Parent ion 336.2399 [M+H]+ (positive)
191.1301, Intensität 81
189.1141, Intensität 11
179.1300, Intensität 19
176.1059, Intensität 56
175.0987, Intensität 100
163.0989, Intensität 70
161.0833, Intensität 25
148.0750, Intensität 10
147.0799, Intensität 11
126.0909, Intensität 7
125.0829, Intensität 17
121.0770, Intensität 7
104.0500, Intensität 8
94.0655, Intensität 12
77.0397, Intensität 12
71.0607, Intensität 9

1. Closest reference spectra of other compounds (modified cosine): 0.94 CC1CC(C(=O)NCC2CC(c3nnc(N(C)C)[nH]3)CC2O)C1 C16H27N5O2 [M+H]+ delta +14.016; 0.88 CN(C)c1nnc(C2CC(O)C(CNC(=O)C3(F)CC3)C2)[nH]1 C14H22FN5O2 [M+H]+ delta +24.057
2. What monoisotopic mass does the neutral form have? 335.2321
3. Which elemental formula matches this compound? C17H29N5O2
4. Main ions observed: 191.1301 C10H15N4+; 175.0987 C9H11N4+; 163.0989 C8H11N4+
5. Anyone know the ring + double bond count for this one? 6
6. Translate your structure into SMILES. CN(C)c1nnc(C2CC(O)C(CNC(=O)C3CC(C)(C)C3)C2)[nH]1
7. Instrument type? Bruker timsTOF Pro 2
8. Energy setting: 60 eV
9. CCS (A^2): 185.0
